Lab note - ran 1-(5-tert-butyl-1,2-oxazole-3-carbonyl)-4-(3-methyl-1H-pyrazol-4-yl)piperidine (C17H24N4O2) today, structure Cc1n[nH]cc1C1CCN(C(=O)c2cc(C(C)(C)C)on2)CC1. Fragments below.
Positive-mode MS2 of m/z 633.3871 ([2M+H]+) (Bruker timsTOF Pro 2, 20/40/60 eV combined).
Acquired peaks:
m/z	intensità	assegnazione
152.072	0.03	C8H10NO2+
164.083	0.09	C8H10N3O+
181.099	0.02	C9H13N2O2+
192.115	0.03	C10H14N3O+
317.197	1.00	C17H25N4O2+
Ion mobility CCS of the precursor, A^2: 264.1
